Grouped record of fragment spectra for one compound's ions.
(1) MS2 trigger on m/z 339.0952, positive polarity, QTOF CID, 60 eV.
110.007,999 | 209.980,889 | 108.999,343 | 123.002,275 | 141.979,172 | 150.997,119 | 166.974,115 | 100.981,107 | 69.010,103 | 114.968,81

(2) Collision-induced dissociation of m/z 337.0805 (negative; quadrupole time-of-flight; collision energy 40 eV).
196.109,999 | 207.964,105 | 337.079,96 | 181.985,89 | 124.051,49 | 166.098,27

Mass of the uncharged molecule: 338.0879 from 339.0952 as [M+H]+, 338.0878 from 337.0805 as [M-H]-.
{"formula": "C14H18N4O2S2", "fragments": "from the [M-H]- precursor, 207.964 C7H2N3OS2-; 181.985 C6H4N3S2-", "smiles": "CCC1(C)CN(C(=O)Nc2nnc(-c3ccsc3)s2)CCO1"}
